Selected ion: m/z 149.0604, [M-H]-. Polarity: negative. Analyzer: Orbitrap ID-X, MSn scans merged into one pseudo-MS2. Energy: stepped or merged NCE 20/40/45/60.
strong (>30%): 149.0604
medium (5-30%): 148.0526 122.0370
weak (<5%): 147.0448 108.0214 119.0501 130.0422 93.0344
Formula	C9H10O2
Fragments	122.0370 C7H6O2-, 108.0214 C6H4O2-
